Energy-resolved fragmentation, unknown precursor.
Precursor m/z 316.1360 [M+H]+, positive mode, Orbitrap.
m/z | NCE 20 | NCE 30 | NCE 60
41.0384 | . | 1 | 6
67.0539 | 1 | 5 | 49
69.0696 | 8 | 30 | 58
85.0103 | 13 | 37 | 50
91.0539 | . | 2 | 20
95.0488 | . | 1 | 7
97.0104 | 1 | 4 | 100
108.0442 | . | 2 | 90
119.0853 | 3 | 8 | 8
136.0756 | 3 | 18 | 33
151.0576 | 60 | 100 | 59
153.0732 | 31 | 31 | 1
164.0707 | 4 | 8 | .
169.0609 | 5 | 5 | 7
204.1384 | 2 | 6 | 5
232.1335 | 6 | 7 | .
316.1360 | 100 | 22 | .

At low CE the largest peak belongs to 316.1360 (C18H22NO2S+); by high CE, 97.0104 (C5H5S+) is largest.
Annotate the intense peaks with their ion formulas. 153.0732 C9H13S+; 151.0576 C9H11S+; 136.0756 C8H10NO+; 108.0442 C6H6NO+; 97.0104 C5H5S+; 91.0539 C7H7+; 85.0103 C4H5S+; 69.0696 C5H9+
What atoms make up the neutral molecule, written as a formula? C18H21NO2S
Output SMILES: CCOc1ccc(NC(=O)C2(c3cccs3)CCCC2)cc1
